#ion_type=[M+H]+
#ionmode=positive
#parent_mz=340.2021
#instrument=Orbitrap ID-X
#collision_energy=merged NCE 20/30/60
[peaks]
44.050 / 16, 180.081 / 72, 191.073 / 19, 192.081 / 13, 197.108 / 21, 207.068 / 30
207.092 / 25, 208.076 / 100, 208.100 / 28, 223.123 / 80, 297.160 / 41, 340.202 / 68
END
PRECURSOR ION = C20H26N3O2+
FORMULA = C20H25N3O2
RDBE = 10
NAME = methylergonovine
SMILES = CCC(CO)NC(=O)C1C=C2c3cccc4[nH]cc(c34)CC2N(C)C1
